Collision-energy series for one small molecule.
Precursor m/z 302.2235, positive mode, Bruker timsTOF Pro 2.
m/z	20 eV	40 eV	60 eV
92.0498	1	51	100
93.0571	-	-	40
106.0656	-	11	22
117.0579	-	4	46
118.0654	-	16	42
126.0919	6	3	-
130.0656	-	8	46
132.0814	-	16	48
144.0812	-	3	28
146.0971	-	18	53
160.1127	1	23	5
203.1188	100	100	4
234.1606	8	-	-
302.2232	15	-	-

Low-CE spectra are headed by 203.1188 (C12H15N2O+); high-CE spectra are headed by 92.0498 (C6H6N+).
{"adduct": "[M+H]+", "formula": "C18H27N3O", "smiles": "CN(C(=O)N1CCC(Cc2cccnc2)CC1)C1CCCC1", "name": "N-cyclopentyl-N-methyl-4-[(pyridin-3-yl)methyl]piperidine-1-carboxamide"}
